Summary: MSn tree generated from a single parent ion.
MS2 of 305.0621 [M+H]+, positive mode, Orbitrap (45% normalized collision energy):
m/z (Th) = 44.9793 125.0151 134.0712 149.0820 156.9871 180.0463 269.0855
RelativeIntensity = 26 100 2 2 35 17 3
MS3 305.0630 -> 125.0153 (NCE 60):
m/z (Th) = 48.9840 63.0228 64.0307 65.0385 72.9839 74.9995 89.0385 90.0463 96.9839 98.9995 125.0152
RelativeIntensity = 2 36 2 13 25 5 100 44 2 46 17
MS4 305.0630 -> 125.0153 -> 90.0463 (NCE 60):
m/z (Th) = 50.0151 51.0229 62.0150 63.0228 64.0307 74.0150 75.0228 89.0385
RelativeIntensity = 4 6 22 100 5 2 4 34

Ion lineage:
C14H14ClN4S+ -(C7H8N4S)-> C7H6Cl+ -(Cl)-> C7H6+
Which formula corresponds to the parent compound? C14H13ClN4S. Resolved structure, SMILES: c1ccc(CSc2nnc3nc(C)cc(C)n23)c(Cl)c1.
